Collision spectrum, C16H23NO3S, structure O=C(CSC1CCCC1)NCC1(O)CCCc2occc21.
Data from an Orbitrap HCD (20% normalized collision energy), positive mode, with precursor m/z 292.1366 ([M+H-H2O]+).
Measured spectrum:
69.0698: 0.024 = C5H9+; 92.0164: 0.432 = C2H6NOS+; 102.0008: 0.118 = C3H4NOS+; 115.0576: 0.064 = C6H11S+; 123.0805: 0.130 = C8H11O+; 132.0808: 0.022 = C9H10N+; 133.0649: 0.418 = C9H9O+; 150.0914: 1.000 = C9H12NO+; 160.0792: 0.139 = C7H14NOS+; 190.0864: 0.045 = C11H12NO2+; 224.0743: 0.358 = C11H14NO2S+; 292.1373: 0.631 = C16H22NO2S+
